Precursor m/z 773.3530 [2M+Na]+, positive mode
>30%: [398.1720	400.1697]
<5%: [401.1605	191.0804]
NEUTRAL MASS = 375.1826
FORMULA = C19H26ClN5O
INSTRUMENT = Bruker timsTOF Pro 2
COLLISION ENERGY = 60 eV
CCS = 276.3
